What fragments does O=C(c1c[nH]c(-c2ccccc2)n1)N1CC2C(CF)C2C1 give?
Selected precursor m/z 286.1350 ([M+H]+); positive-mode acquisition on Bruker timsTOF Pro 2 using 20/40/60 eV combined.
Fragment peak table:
>30%: m/z 116.050, 171.056 [C10H7N2O+], 286.136 [C16H17FN3O+]
5-30%: m/z 116.087 [C6H11FN+], 143.061
<5%: m/z 89.039, 128.050 [C6H7FNO+], 189.067
Collision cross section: 171.6
